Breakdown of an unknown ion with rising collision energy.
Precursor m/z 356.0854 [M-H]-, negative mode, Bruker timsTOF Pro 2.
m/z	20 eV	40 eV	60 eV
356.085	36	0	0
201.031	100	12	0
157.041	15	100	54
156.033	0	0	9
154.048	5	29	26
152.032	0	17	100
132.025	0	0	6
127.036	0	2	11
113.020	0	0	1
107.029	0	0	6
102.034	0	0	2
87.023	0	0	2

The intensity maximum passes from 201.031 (C10H5N2O3-) at low energy to 152.032 (C8H4F2N-) at high energy.
Question: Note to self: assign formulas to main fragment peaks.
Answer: 201.031 C10H5N2O3-; 157.041 C9H5N2O-; 154.048 C8H6F2N-; 152.032 C8H4F2N-; 127.036 C7H5F2-
Question: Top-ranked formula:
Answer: C18H13F2N3O3
Question: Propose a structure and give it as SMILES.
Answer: O=C(Cn1c(=O)[nH]c2ccccc2c1=O)N1CCc2c(F)cc(F)cc21
Question: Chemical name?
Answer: 3-[2-(4,6-difluoro-2,3-dihydro-1H-indol-1-yl)-2-oxoethyl]-1,2,3,4-tetrahydroquinazoline-2,4-dione
